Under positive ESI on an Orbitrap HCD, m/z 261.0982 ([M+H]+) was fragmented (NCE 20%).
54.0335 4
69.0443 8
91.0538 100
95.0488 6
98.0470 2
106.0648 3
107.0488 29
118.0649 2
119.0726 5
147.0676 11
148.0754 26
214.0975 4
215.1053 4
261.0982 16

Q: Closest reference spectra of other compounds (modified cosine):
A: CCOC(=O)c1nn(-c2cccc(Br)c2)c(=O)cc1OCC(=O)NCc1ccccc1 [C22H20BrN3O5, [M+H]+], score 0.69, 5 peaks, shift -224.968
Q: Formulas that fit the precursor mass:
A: C12H12N4O3 (-0.1 ppm), C8H17FO8 (+0.7 ppm), C9H16ClF3N2O (+2.3 ppm); 12 CHNOPSFCl formulas within 5 ppm
Q: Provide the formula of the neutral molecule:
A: C12H12N4O3
Q: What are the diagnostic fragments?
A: 91.0538 = benzyl/tropylium
Q: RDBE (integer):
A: 9
Q: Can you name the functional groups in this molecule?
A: amide, nitro, benzene ring, imidazole
Q: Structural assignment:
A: O=C(Cn1ccnc1[N+](=O)[O-])NCc1ccccc1
Q: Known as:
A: Benznidazole
